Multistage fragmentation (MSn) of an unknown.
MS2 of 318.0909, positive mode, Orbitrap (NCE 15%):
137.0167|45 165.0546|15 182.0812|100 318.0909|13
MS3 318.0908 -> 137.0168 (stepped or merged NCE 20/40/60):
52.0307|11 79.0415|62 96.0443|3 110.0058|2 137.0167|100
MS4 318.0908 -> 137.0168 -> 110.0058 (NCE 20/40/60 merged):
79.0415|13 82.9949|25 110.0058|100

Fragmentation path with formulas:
C15H16N3O3S+ -(C9H11NO3)-> C6H5N2S+ -(CHN)-> C5H4NS+
adduct: [M+H]+
formula: C15H15N3O3S
smiles: COc1cccc(OC)c1C(=O)NC(=S)Nc1cccnc1
